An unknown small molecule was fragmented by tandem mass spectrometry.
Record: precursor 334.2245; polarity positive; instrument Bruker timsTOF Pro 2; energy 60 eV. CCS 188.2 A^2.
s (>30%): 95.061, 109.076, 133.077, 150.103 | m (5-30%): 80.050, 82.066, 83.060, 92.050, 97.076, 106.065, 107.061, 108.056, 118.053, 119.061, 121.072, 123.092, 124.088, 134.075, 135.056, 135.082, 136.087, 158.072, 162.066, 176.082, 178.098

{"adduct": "[M+H]+", "formula": "C17H27N5O2", "smiles": "CN1C(=O)CCC(NC(=O)NC2CCCCC2)C1c1ccnn1C"}
